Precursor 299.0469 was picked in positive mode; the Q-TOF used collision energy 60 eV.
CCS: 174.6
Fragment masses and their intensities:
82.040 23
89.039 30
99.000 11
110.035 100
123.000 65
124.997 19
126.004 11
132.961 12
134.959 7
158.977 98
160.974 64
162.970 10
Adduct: [M+H]+. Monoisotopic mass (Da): 298.0388. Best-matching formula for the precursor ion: C12H13Cl2N4O+. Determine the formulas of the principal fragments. 158.977 C7H5Cl2+, 123.000 C7H4Cl+, 110.035 C4H4N3O+, 89.039 C7H5+, 82.040 C3H4N3+. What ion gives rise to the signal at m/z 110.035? C4H4N3O+. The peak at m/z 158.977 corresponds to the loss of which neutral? C5H8N4O. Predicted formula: C12H12Cl2N4O. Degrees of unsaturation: 8. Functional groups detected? urea, benzene ring, pyrazole, aryl chloride. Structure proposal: Clc1cc(CN(C)C(=O)Nc2cn[nH]c2)ccc1Cl.
